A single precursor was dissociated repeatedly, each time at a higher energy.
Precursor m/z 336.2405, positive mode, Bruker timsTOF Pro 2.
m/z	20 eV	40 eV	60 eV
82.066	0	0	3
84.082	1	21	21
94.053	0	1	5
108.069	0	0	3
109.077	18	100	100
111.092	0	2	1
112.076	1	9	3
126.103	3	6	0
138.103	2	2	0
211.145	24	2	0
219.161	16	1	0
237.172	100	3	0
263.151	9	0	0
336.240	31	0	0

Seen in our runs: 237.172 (C12H21N4O+) tops the low-energy scan, 109.077 (C6H9N2+) tops the high-energy scan.
{"adduct": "[M+H]+", "fragments": "237.172 C12H21N4O+; 219.161 C12H19N4+; 211.145 C11H19N2O2+; 109.077 C6H9N2+; 84.082 C5H10N+", "formula": "C17H29N5O2", "name": "N3-[(3-ethyl-1H-pyrazol-5-yl)methyl]-N1-(2-methylpropyl)piperidine-1,3-dicarboxamide", "smiles": "CCc1cc(CNC(=O)C2CCCN(C(=O)NCC(C)C)C2)[nH]n1"}
